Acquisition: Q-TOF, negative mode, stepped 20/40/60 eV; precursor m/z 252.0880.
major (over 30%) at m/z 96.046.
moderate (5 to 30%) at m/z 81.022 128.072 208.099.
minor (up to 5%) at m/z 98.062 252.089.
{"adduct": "[M-H]-", "neutral_mass": "253.0950", "precursor_ion": "C12H14NO5-", "fragments": "208.099 C11H14NO3-; 128.072 C6H10NO2-; 96.046 C5H6NO-; 81.022 C4H3NO-", "neutral_losses": "CO2 (carbon dioxide) to 208.099", "formula": "C12H15NO5", "rdbe": "6", "groups": "carboxylic acid, amide, furan", "smiles": "O=C(CC1CCOC1)NCc1ccc(C(=O)O)o1"}
